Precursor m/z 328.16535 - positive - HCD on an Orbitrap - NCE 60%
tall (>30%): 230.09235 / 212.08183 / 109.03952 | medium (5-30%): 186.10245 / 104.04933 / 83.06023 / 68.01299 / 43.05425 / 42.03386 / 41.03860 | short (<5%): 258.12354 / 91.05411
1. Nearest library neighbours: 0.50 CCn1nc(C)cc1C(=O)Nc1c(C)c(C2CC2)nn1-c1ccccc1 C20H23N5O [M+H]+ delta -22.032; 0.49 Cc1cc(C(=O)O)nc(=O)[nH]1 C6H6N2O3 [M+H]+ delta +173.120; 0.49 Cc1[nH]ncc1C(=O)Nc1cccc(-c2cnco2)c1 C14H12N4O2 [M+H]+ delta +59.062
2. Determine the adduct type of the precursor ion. [M+H]+
3. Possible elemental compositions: C18H21N3O3 (-0.7 ppm), C9H23FN7O3P (-1.0 ppm), C12H27Cl2N5O (-3.6 ppm); 18 CHNOPSFCl formulas within 5 ppm
4. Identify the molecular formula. C18H21N3O3
5. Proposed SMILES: CCOC(=O)c1c(C)nc(-c2ccccc2)nc1NC(=O)C(C)C
